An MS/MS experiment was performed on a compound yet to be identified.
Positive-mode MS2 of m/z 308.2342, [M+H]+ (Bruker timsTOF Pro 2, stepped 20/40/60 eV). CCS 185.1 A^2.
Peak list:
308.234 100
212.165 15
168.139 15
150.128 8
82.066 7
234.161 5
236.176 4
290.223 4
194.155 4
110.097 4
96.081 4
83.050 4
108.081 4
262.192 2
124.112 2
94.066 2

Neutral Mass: 307.2260
Precursor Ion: C17H30N3O2+
Fragments: 168.139 C10H18NO+, 150.128 C10H16N+, 82.066 C5H8N+
Formula: C17H29N3O2
Rdbe: 5
Groups: alcohol; tertiary amine; piperidine
Smiles: CC(C)C(O)CN1CCC(Cc2nc(C3CCC3)no2)CC1
